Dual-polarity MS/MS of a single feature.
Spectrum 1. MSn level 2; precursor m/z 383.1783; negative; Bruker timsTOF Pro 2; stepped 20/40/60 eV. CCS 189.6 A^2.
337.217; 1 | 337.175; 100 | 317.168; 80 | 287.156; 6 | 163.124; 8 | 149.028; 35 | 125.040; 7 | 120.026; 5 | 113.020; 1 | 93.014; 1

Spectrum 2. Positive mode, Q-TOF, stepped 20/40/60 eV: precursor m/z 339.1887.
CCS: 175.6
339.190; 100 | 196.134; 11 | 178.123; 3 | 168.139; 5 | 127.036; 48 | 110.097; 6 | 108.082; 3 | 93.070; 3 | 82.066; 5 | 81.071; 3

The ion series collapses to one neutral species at 338.1801 from 383.1783 as [M+HCOO]-; 338.1814 from 339.1887 as [M+H]+.
Identify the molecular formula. C18H24F2N2O2. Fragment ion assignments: from the [M+HCOO]- precursor, 337.175 C18H23F2N2O2-; 287.156 C17H20FN2O-; 163.124 C10H15N2-; 149.028 C8H4FNO-; 120.026 C7H3FN-. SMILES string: O=C(NCc1ccc(F)cc1F)C1CCOC1CC1CCNCC1. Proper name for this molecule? (2R,3R)-N-[(2,4-difluorophenyl)methyl]-2-[(piperidin-4-yl)methyl]oxolane-3-carboxamide.
